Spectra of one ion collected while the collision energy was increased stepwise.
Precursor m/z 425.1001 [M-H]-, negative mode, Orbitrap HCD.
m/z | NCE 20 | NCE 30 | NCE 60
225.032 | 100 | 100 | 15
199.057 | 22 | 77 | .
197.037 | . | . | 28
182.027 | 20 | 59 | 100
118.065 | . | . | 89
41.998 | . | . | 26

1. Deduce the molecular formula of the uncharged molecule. C22H22N2O3S2
2. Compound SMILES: NS(=O)(=O)c1ccc(CCNC(=O)C(Sc2ccccc2)c2ccccc2)cc1
